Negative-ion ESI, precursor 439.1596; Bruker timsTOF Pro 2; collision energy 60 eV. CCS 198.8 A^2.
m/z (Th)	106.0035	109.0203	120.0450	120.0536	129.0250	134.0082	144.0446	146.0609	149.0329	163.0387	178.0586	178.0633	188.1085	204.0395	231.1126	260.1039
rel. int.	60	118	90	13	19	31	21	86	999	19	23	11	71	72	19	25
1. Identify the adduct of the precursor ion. [M+HCOO]-
2. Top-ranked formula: C19H21F3N4O2
3. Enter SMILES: Cn1cc(CNC(=O)C2CCCN(C(=O)c3ccccc3)C2)c(C(F)(F)F)n1
4. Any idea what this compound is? 1-benzoyl-N-{[1-methyl-3-(trifluoromethyl)-1H-pyrazol-4-yl]methyl}piperidine-3-carboxamide
